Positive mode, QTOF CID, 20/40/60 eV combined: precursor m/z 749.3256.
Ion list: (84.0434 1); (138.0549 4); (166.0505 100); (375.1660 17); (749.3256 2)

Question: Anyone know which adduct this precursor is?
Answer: [2M+H]+
Question: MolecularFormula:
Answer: C18H22N4O5
Question: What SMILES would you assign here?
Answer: Cc1cc(O)cc(=O)n1CC(=O)N1CCOC(C)C1c1nc(C2CC2)no1
